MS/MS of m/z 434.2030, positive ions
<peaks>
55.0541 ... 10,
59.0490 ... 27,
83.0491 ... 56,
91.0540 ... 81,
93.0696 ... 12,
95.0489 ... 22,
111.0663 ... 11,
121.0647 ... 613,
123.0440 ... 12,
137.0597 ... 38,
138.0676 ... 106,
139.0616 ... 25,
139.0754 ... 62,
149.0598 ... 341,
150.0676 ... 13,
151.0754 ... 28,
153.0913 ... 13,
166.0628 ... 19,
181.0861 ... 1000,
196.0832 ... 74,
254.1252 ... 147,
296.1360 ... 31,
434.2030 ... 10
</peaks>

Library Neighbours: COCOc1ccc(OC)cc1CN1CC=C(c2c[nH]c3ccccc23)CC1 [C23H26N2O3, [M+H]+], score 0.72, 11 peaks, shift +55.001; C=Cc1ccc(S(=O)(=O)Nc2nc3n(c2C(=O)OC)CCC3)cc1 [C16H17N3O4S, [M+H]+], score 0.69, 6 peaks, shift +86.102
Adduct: [M+H]+
Formula: C20H27N5O6
Precursor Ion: C20H28N5O6+
Diagnostic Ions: 91.0540 = benzyl/tropylium
Smiles: COCCn1c(NC(CO)c2ccc(OC)c(OC)c2)nc2c1c(=O)n(C)c(=O)n2C
Name: Sdz mks 492
Instrument: Orbitrap ID-X
Collision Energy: NCE 20/30/60 merged
